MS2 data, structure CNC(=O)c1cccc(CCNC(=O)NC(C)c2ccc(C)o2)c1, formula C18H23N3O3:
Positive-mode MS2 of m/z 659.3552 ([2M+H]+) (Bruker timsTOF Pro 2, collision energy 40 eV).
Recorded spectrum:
79.0536, 0.021 <C6H7+>; 109.0648, 0.542 <C7H9O+>; 162.0924, 0.027 <C10H12NO+>; 179.1189, 0.257 <C10H15N2O+>; 205.0978, 0.248 <C11H13N2O2+>; 222.1242, 1.000 <C11H16N3O2+>
CCS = 245.3
